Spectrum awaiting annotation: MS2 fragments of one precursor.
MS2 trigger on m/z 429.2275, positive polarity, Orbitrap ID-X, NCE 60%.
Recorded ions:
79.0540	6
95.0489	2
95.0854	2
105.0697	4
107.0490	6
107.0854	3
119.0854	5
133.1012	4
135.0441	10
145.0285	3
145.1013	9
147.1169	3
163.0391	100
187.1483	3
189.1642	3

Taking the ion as [M+H-H2O]+, the neutral mass is 429.2275 + 17.0033 = 446.2308 Da.
Exam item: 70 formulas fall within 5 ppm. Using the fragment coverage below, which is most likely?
C25H34O7 +0.8 ppm, 100%
C18H34N6O5S -0.8 ppm, 100%
C23H36F2O4S +1.2 ppm, 100%
C22H35FO8 -1.8 ppm, 98%
Tie-break: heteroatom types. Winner C25H34O7 (+0.8 ppm, RDBE 9); runner-up C18H34N6O5S needs more element kinds.
How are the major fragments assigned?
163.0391 C9H7O3+, loss of C16H26O3
145.1013 C11H13+, loss of C14H20O6
135.0441 C8H7O2+, loss of C17H26O4
119.0854 C9H11+, loss of C16H22O6
107.0490 C7H7O+, loss of C18H26O5
105.0697 C8H9+, loss of C17H24O6
79.0540 C6H7+, loss of C19H26O6
Substructures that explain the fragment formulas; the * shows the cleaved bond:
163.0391 *Cc1c(O)cc(CO)c(C=O)c1*
Genus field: Stachybotrys
Spectrum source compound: CC(=O)OC1C(O)CC2(C)C(CCC(C)C23Cc2c(O)cc(CO)c(C=O)c2O3)C1(C)C, C25H34O7.
